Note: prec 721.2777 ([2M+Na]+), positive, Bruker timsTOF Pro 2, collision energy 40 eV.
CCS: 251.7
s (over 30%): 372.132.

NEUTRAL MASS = 349.1426
FORMULA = C20H19N3O3
